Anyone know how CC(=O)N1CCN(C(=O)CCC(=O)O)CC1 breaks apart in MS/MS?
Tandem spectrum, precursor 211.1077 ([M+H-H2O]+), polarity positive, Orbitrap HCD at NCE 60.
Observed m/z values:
126.055 ... 13.2
113.071 ... 14.4
112.076 ... 27.4
98.060 ... 15.6
87.092 ... 18.2
85.076 ... 4.2
71.060 ... 8.5
70.065 ... 100.0
70.029 ... 4.3
68.050 ... 4.8
56.050 ... 4.3
55.054 ... 6.6
55.018 ... 23.7
44.050 ... 36.0
43.054 ... 5.0
43.018 ... 30.4
42.034 ... 21.1
41.039 ... 3.6
